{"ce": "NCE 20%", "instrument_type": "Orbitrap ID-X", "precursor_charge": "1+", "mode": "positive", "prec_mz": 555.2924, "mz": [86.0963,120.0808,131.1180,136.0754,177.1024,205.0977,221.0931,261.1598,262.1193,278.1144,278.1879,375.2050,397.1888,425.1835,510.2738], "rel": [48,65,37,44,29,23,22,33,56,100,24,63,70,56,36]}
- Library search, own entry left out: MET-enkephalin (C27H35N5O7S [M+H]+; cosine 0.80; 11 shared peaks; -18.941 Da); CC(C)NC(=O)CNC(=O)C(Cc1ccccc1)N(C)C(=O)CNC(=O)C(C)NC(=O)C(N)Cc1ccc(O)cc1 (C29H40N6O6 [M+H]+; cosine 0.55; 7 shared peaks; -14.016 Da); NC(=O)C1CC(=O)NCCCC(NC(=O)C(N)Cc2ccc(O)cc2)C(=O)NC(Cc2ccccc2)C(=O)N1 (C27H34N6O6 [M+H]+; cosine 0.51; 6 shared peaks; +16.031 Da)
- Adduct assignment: [M+H]+
- Formulas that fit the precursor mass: C28H38N6O6 (-0.3 ppm), C24H34F4N10O (-0.4 ppm), C19H46ClF2N8O2PS (-1.3 ppm), C31H42F4O2S (+1.7 ppm), C29H34N10O2 (-2.7 ppm); 161 CHNOPSFCl formulas within 5 ppm
- State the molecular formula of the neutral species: C28H38N6O6
- Identify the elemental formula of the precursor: C28H39N6O6+
- Translate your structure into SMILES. N(C(=O)C(Cc1ccccc1)NC(=O)CNC(=O)CNC(=O)C(N)Cc1ccc(O)cc1)C(CC(C)C)C(N)=O
- Compound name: Leu-Enkephalin amide
